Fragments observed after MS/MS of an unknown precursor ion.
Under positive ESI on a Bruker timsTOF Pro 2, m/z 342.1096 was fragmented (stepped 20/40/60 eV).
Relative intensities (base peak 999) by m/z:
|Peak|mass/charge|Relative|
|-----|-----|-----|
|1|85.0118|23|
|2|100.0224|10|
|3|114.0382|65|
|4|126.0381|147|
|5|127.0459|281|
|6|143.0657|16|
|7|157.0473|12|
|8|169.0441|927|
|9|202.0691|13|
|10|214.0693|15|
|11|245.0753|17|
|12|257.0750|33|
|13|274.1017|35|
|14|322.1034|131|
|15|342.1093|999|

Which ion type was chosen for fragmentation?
[M+H]+
Which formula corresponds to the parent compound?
C15H17F2N3O2S
Assigned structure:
FC(F)Oc1cccc(CNC(=O)NCc2sc(C)nc2C)c1
